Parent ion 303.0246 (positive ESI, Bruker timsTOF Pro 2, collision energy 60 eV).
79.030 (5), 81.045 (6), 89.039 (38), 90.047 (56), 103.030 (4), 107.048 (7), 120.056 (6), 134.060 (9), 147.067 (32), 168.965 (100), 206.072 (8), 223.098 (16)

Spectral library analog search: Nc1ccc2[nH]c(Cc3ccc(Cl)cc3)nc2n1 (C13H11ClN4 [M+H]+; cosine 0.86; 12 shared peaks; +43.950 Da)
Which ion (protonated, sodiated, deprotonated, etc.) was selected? [M+H]+
Which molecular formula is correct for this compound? C13H11BrN4
Composition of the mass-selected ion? C13H12BrN4+
Peak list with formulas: 223.098 C13H11N4+, 206.072 C13H8N3+, 168.965 C7H6Br+, 147.067 C7H7N4+, 134.060 C6H6N4+, 120.056 C6H6N3+, 90.047 C7H6+, 89.039 C7H5+
Neutral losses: BrH (hydrogen bromide) to 223.098
Putative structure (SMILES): Nc1ccc2[nH]c(Cc3cccc(Br)c3)nc2n1
